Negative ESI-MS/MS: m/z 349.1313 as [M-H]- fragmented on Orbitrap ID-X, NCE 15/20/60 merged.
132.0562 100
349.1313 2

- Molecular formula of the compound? C19H18N4O3
- Unsaturation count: 13
- Structure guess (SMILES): CCOc1ccccc1NC(=O)C1CC(=O)n2c(nc3ccccc32)N1
